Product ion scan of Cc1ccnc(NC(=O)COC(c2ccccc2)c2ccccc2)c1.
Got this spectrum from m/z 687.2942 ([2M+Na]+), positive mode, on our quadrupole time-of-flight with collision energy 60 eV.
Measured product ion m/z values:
77.997:4,131.058:37 <C6H8N2Na+>,157.039:29 <C9H5N2O+>,167.085:100 <C13H11+>,188.056:32 <C8H9N2NaO2+>,297.139:36 <C21H17N2+>
Collision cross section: 283.1
